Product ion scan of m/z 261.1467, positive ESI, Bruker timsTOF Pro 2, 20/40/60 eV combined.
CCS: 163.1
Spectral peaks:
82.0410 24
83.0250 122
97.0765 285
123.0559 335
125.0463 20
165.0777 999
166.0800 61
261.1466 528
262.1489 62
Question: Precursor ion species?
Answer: [M+H]+
Question: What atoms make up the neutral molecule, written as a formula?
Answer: C12H16N6O
Question: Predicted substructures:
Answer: amide; pyrazole
Question: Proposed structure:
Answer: Cc1cc(C(=O)Nc2nnc(C3CC3)n2C)n(C)n1
